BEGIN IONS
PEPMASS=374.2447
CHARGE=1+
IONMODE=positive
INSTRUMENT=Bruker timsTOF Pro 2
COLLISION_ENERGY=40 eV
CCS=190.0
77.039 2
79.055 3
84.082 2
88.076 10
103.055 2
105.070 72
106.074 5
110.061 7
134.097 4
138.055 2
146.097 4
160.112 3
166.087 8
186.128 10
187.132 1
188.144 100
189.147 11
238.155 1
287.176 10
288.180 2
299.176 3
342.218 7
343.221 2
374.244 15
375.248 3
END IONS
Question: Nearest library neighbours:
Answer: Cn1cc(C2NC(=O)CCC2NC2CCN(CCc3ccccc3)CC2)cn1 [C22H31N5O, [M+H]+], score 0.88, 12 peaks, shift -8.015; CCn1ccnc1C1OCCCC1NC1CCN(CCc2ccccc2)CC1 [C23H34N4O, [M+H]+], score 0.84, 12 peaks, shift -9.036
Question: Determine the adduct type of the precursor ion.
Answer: [M+H]+
Question: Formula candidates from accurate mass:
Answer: C12H33FN7O3P (+2.1 ppm), C21H31N3O3 (+2.4 ppm), C14H28FN9O2 (+6.5 ppm); 28 CHNOPSFCl formulas within 10 ppm
Question: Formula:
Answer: C21H31N3O3
Question: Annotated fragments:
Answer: 287.176 C17H23N2O2+; 188.144 C13H18N+; 186.128 C13H16N+; 105.070 C8H9+; 88.076 C4H10NO+
Question: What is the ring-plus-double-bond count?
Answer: 8
Question: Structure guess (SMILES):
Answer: COCCN1CC(C(=O)NC2CCN(CCc3ccccc3)CC2)CC1=O
